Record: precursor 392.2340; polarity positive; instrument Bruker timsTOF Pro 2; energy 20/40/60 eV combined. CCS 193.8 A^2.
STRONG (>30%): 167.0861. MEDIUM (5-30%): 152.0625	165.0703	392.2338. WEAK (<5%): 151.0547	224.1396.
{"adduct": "[M+H]+", "fragments": "167.0861 C13H11+; 165.0703 C13H9+", "formula": "C24H29N3O2", "rdbe": "12", "smiles": "OC(COC(c1ccccc1)c1ccccc1)CN1CCC(c2ccn[nH]2)CC1", "name": "1-(diphenylmethoxy)-3-[4-(1H-pyrazol-5-yl)piperidin-1-yl]propan-2-ol"}
